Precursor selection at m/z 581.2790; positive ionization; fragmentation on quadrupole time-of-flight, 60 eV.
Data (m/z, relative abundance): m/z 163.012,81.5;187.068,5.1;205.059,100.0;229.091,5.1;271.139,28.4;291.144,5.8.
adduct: [2M+H]+
formula: C12H17F3N4O
smiles: CC(C)n1ncc(C(=O)N2CCNCC2)c1C(F)(F)F
